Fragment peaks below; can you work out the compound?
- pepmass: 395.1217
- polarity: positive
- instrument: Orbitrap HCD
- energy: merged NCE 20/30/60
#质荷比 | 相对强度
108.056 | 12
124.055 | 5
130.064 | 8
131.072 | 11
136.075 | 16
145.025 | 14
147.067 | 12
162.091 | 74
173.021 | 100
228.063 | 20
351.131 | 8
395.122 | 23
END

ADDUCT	[M+H]+
NEUTRAL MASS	394.1140
PRECURSOR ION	C19H18F3N2O4+
FRAGMENTS	173.021 C8H4F3O+, 162.091 C10H12NO+, 147.067 C9H9NO+, 145.025 C7H4F3+, 136.075 C8H10NO+
FORMULA	C19H17F3N2O4
RDBE	11
GROUPS	amide, methoxy, carbamate, benzene ring, trifluoromethyl
SMILES	COc1ccc(N2CC(CNC(=O)c3cccc(C(F)(F)F)c3)OC2=O)cc1
